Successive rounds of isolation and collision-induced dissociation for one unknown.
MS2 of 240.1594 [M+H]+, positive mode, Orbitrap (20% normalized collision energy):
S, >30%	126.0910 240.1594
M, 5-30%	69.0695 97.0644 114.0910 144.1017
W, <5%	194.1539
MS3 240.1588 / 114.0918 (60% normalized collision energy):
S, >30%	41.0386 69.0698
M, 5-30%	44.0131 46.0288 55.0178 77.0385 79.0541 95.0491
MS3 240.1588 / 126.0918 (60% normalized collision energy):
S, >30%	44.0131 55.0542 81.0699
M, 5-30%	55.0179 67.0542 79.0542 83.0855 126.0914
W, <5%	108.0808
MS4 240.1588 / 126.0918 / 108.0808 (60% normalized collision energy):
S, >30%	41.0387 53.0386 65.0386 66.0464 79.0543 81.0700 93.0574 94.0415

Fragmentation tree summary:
C13H22NO3+, minus C7H10O2 gives C6H12NO+
C13H22NO3+, minus C6H10O2 gives C7H12NO+, minus H2O gives C7H10N+
1. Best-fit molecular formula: C13H21NO3
2. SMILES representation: O=C(O)C1CCC(NC(=O)C2CCCC2)CC1
